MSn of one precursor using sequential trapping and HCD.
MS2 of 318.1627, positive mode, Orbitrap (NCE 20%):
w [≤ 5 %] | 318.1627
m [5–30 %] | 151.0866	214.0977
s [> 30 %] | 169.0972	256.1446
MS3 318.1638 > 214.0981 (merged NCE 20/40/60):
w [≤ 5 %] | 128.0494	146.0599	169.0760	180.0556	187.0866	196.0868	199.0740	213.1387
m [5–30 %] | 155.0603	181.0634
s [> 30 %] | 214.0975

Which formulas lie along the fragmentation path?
C17H24N3OS+ -(C5H12S)-> C12H12N3O+
1. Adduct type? [M+H]+
2. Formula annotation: C17H23N3OS
3. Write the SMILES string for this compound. CCSCc1cccc(NC(=O)c2cc(C(C)C)n(C)n2)c1
